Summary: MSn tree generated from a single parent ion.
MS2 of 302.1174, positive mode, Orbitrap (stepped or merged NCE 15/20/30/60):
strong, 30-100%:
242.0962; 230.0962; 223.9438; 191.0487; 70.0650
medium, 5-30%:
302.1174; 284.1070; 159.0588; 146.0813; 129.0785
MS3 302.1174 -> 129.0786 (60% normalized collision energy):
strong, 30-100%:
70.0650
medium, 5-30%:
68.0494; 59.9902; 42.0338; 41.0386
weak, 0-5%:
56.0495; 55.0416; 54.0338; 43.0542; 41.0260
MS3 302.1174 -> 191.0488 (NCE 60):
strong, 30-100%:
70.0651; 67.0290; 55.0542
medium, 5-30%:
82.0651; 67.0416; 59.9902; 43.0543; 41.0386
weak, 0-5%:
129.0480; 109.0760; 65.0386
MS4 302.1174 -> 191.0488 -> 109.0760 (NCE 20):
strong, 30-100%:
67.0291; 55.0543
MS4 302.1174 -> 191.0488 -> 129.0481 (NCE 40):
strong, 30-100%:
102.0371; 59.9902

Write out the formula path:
C12H20N3O4S+ -(C6H9N2O2S)-> C6H11NO2+
1. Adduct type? [M+H]+
2. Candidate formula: C12H19N3O4S
3. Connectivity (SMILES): CC(C)c1ncc(S(=O)(=O)N(CCC(=O)O)C2CC2)[nH]1
